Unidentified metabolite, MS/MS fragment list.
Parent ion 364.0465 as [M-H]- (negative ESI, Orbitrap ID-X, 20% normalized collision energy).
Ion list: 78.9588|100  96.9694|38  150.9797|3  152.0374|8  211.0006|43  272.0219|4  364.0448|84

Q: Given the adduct [M-H]-, what is the neutral mass? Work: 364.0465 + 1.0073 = 365.0538 Da.
formula_candidates=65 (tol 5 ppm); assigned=C10H13FN5O7P; error=+0.3 ppm; rdbe=7
Identify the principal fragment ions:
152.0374 C5H3FN5-, loss of C5H9O7P
96.9694 H2O4P-, loss of C10H10FN5O3; dihydrogen phosphate
78.9588 O3P-, loss of C10H12FN5O4; metaphosphate
Candidate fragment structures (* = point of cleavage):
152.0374 *n1cnc2c(N)nc(F)nc21
96.9694 *OP(=O)(O)O
78.9588 *P(=O)(O)O
Chemical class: Nucleosides, nucleotides, and analogues > Purine nucleotides > Purine ribonucleotides
The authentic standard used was fludarabine phosphate, C10H13FN5O7P, SMILES O1C(COP(=O)(O)O)C(O)C(O)C1n1cnc2c(N)nc(F)nc21.
